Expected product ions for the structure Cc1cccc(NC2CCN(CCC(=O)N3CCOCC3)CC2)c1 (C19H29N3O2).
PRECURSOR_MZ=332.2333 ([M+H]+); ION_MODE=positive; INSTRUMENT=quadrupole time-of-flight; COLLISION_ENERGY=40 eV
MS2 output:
160.113 : 1.00
142.087 : 0.39
114.055 : 0.12
96.081 : 0.10
203.155 : 0.09
225.160 : 0.07
138.092 : 0.07
98.097 : 0.06
145.089 : 0.06
100.076 : 0.03
132.081 : 0.02
70.029 : 0.02
Collision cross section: 191.7
